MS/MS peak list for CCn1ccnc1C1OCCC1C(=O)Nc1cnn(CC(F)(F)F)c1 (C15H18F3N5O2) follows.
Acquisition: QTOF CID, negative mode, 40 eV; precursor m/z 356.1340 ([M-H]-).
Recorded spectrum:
108.0206 100 C4H2N3O-
232.0707 58 C9H9F3N3O-
163.0514 49 C8H7N2O2-
107.0613 49 C6H7N2-
356.1355 47 C15H17F3N5O2-
328.1025 41 C13H13F3N5O2-
137.0723 35 C7H9N2O-
259.1206 32 C13H15N4O2-
164.0452 32 C5H5F3N3-
81.0336 29 C5H5O-
170.0179 18
109.0409 16 C5H5N2O-
67.0197 16
229.1095 15 C12H13N4O-
246.1110 14
188.0448 12 C7H5F3N3-
326.1217 11 C14H15F3N5O-
137.0333 11
273.1212 9
204.0784 8
